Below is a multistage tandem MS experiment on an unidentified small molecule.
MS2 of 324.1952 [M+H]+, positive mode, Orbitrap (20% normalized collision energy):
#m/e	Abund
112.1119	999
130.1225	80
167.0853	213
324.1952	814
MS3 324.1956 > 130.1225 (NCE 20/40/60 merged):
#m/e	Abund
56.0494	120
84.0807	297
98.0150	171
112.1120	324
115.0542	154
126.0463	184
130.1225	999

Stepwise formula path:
C21H26NO2+ -(C14H10O)-> C7H16NO+
Formula	C21H25NO2
Name	piperidolate
Smiles	CCN1CCCC(OC(=O)C(c2ccccc2)c2ccccc2)C1
